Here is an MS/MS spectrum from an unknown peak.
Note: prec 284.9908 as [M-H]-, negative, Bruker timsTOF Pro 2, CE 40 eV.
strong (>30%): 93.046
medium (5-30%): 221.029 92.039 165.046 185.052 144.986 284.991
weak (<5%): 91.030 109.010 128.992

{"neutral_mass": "285.9979", "fragments": "93.046 C5H5N2-", "formula": "C11H8ClFN2O2S", "groups": "aniline nitrogen, sulfonamide, benzene ring, pyridine, aryl fluoride, aryl chloride", "smiles": "O=S(=O)(Nc1ccncc1)c1cc(F)cc(Cl)c1"}
